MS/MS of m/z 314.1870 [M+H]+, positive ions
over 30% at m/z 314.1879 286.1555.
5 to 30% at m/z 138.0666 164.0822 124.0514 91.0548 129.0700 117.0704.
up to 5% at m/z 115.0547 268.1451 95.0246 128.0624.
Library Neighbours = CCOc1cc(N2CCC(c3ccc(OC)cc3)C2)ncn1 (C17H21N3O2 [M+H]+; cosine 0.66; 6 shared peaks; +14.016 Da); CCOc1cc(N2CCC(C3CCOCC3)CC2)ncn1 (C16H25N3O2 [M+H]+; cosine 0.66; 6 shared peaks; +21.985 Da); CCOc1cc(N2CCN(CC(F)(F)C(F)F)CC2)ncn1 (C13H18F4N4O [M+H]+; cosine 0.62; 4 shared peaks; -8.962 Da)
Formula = C18H23N3O2
Precursor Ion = C18H24N3O2+
Fragments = 286.1555 C16H20N3O2+, 164.0822 C8H10N3O+, 138.0666 C6H8N3O+, 129.0700 C10H9+, 124.0514 C5H6N3O+, 117.0704 C9H9+, 115.0547 C9H7+, 91.0548 C7H7+
Smiles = CCOc1cc(N2CCC(c3ccccc3)C(CO)C2)ncn1
Instrument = Bruker timsTOF Pro 2
Collision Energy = stepped 20/40/60 eV
Ccs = 177.1
